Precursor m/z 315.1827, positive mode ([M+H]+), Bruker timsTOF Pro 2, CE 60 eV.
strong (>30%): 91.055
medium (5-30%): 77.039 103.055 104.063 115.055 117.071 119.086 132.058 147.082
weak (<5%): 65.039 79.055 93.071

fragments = 147.082 C10H11O+, 104.063 C8H8+, 91.055 C7H7+
formula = C17H22N4O2
groups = amide, aniline nitrogen, benzene ring, piperidine
name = 5-{1-[4-(propan-2-yl)benzoyl]piperidin-4-yl}-1,3,4-oxadiazol-2-amine
smiles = c1cc(C(=O)N2CCC(c3nnc(N)o3)CC2)ccc1C(C)C
